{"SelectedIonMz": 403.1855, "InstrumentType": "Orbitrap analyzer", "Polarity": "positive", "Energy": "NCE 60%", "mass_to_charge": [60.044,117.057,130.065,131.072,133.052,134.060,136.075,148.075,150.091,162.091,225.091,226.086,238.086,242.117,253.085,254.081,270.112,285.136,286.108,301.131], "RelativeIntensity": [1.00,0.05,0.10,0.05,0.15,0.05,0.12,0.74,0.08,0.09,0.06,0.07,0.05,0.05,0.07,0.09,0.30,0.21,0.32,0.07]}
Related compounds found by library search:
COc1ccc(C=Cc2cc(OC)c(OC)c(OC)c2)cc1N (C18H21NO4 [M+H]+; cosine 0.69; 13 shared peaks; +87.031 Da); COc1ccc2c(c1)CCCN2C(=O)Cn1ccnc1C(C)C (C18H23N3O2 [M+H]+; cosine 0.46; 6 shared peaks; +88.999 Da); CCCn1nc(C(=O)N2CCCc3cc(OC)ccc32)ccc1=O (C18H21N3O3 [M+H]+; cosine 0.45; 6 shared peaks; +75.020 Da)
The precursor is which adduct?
[M+H]+
What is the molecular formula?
C21H26N2O6
Molecular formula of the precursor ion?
C21H27N2O6+
For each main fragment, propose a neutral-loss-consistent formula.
285.136 C17H19NO3+; 270.112 C16H16NO3+; 148.075 C9H10NO+; 133.052 C8H7NO+; 60.044 C2H6NO+
Chemotaxonomic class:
Phenylpropanoids and polyketides > Stilbenes
Substance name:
Ombrabulin
Compound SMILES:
COc1ccc(C=Cc2cc(OC)c(OC)c(OC)c2)cc1NC(=O)C(N)CO
